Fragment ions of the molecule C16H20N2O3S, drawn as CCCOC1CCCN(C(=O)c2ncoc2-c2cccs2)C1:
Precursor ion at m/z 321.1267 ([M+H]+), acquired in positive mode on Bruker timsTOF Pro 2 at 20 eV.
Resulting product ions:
177.9965 87 C8H4NO2S+
179.9934 5
207.0228 12
261.0697 100
263.0672 7
321.1270 29
CCS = 168.8
